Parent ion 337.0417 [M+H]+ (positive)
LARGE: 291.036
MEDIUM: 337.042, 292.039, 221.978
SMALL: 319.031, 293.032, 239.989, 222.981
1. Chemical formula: C15H13ClN2O3S
2. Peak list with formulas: 291.036 C14H12ClN2OS+; 221.978 C10H5ClNOS+
3. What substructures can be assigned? carboxylic acid; amide; benzene ring; thiazole; aryl chloride
4. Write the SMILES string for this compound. c1(-c2ccc(Cl)cc2)nc(C(=O)NC2(C(=O)O)CCC2)cs1
5. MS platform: Bruker timsTOF Pro 2
6. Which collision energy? 20 eV
7. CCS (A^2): 179.7
